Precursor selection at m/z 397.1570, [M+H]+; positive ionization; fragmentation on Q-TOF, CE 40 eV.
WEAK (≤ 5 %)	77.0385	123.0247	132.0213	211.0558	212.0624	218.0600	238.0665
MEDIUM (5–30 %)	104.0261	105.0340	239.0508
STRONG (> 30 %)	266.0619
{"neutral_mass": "396.1485", "precursor_ion": "C22H22FN2O4+", "formula": "C22H21FN2O4", "groups": "ester; amide; benzene ring; aryl fluoride", "smiles": "CCN(CC)C(=O)COC(=O)c1ccccc1-c1ncc(-c2ccc(F)cc2)o1"}
